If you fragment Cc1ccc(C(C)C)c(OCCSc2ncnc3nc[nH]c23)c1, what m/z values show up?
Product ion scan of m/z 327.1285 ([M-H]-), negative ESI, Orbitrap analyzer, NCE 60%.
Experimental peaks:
#m/z  Intensität  Zuordnung
119.0364  0.04  C5H3N4-
149.0973  1.00  C10H13O-
151.0084  0.43  C5H3N4S-
177.0242  0.21  C7H5N4S-
